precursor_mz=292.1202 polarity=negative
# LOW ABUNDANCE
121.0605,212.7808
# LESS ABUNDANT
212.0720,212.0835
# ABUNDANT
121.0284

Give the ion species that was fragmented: [M-H]-. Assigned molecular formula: C16H15N5O. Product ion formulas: 212.0835 C12H10N3O-; 121.0284 C5H3N3O-. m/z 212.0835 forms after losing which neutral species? C4H4N2. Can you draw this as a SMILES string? O=C(Nc1cc(CCc2ccccc2)n[nH]1)c1cnccn1. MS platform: Bruker timsTOF Pro 2. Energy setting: 60 eV. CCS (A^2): 178.0.
